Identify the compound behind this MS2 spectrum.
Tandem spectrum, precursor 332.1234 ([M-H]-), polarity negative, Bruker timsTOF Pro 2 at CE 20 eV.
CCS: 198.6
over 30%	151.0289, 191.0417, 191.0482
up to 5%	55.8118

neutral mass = 333.1300
formula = C14H18F3N3O3
smiles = CC1(NC(=O)Nc2ccnc(OCC(F)(F)F)c2)CCOCC1
